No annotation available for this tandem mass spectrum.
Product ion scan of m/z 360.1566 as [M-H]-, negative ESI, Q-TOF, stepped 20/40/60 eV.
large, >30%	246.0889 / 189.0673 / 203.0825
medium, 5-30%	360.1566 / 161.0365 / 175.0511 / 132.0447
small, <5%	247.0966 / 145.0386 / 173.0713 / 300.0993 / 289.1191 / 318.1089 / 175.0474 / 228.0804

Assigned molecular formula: C18H23N3O5. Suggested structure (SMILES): CCn1c(=O)c2ccccc2n(CC(=O)NCCC(=O)OC(C)C)c1=O.
